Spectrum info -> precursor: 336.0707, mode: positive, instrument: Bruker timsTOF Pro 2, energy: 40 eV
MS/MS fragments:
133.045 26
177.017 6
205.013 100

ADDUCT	[M+H]+
CANDIDATE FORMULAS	C16H14FNO4S (+2.0 ppm), C11H9N7O6 (+5.9 ppm), C16H15ClFN3S (-7.5 ppm), C16H11F2NO5 (+8.6 ppm); 88 CHNOPSFCl formulas within 10 ppm
FORMULA	C16H14FNO4S
FRAGMENTS	205.013 C11H6FOS+; 177.017 C10H6FS+
NAME	4-[5-(4-fluorophenyl)thiophene-2-carbonyl]morpholine-3-carboxylic acid
SMILES	s1c(C(=O)N2CCOCC2C(=O)O)ccc1-c1ccc(F)cc1
